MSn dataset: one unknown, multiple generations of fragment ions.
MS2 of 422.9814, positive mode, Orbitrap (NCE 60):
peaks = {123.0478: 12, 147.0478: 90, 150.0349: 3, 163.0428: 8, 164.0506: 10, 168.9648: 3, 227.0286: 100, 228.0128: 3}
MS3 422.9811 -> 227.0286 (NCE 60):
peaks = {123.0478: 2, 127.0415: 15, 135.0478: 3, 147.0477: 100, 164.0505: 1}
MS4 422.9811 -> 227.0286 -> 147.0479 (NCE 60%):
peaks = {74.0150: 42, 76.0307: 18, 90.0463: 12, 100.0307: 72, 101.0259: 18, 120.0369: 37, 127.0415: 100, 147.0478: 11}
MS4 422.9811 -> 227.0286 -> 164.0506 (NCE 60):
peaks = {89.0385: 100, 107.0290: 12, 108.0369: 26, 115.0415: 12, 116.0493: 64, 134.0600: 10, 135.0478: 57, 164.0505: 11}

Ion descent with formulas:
C17H13BrFN2O3S+ -(C8H5BrO)-> C9H8FN2O2S+ -(H2NO2S)-> C9H6FN+
adduct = [M+H]+
formula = C17H12BrFN2O3S
smiles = O=C(Cc1ccc(Br)cc1)NS(=O)(=O)c1ccc(F)c2ncccc12
